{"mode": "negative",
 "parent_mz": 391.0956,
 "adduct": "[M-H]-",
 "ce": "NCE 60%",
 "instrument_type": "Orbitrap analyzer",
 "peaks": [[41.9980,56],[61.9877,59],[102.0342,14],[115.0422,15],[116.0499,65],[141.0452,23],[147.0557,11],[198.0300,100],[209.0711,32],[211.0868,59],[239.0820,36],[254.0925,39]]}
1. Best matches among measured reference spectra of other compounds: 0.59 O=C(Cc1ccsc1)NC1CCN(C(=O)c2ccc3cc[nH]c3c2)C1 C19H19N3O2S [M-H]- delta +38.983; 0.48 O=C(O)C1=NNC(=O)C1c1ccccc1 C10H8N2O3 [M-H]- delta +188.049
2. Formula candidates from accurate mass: C12H23Cl2FN4O5 (-0.2 ppm), C24H15F3O2 (+1.2 ppm), C17H23F2O4PS (+1.5 ppm), C21H17ClN4O2 (-2.9 ppm), C10H21FN4O9S (+4.0 ppm); 91 CHNOPSFCl formulas within 5 ppm
3. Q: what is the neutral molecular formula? C21H17ClN4O2
4. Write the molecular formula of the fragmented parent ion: C21H16ClN4O2-
5. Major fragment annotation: 211.0868 C13H11N2O-; 198.0300 C10H4N3O2-; 141.0452 C9H5N2-; 116.0499 C8H6N-; 41.9980 CNO-
6. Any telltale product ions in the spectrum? 41.9980 = cyanate
7. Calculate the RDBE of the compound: 15
8. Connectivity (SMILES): c1(C2CCCN2C(=O)c2cccc3[nH]ccc23)nc(-c2cccc(Cl)c2)no1
9. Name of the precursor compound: 4-{2-[3-(3-CHLOROPHENYL)-1,2,4-OXADIAZOL-5-YL]PYRROLIDINE-1-CARBONYL}-1H-INDOLE
